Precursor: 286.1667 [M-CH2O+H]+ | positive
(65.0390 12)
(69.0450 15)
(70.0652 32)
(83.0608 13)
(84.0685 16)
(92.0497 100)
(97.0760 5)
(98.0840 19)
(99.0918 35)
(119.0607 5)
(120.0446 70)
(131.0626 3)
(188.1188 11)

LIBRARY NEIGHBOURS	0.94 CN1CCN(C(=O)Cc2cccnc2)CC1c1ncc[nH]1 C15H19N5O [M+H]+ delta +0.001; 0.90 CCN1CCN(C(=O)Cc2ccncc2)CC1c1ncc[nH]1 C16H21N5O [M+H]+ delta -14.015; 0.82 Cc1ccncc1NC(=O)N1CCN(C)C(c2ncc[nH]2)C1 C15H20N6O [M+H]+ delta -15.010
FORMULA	C16H21N5O2
SMILES	CC(NC(=O)Nc1ccnn1CC1CCOC1)c1ccccn1
NAME	3-{1-[(oxolan-3-yl)methyl]-1H-pyrazol-5-yl}-1-[1-(pyridin-2-yl)ethyl]urea
INSTRUMENT	Bruker timsTOF Pro 2
COLLISION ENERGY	60 eV
CCS	159.9
